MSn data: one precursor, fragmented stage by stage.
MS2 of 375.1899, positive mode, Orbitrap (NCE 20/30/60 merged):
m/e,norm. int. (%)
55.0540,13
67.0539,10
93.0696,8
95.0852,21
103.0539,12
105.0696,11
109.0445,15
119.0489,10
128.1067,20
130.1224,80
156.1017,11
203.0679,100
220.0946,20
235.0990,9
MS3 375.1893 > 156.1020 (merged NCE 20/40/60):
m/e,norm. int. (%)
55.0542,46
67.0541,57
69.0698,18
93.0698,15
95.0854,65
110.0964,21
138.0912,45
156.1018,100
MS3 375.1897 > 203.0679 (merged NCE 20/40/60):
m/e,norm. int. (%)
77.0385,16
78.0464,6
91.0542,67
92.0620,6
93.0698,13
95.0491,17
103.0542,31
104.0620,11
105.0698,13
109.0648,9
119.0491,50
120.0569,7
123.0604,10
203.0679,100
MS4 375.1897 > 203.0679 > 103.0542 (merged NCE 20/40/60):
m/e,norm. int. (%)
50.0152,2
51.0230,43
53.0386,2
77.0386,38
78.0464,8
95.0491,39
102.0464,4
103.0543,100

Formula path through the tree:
C18H26F3N2O3+ -(C10H12F3NO)-> C8H14NO2+
C18H26F3N2O3+ -(C8H16N2O2)-> C10H10F3O+ -(C2H3F3O)-> C8H7+
Question: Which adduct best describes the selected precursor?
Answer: [M+H]+
Question: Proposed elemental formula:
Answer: C18H25F3N2O3
Question: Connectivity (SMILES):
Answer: O=C(NCc1ccc(COCC(F)(F)F)cc1)NC(C)CC1CCOC1
